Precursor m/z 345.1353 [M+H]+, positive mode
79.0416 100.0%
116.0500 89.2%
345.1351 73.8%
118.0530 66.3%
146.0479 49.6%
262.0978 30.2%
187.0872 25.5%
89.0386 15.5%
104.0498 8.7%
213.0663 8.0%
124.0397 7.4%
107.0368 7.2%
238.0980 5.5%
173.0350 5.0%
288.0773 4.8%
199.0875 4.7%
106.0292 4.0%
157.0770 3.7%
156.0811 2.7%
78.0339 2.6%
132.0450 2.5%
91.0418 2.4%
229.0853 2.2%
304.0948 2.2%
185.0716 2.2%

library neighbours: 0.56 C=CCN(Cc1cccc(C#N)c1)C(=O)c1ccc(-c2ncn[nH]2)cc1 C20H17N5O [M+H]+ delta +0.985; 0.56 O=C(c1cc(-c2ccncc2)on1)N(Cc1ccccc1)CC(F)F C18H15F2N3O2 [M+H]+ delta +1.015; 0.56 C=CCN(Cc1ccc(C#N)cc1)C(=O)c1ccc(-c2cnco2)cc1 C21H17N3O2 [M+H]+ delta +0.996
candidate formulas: C14H21ClF4N2O (+0.5 ppm), C20H16N4O2 (+2.0 ppm), C14H18F2N4O4 (-4.6 ppm); 75 CHNOPSFCl formulas within 10 ppm
formula: C20H16N4O2
precursor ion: C20H17N4O2+
smiles: C=CCN(Cc1cccc(C#N)c1)C(=O)c1cc(-c2ccncc2)on1
instrument: Bruker timsTOF Pro 2
collision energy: 20/40/60 eV combined
ccs: 183.0
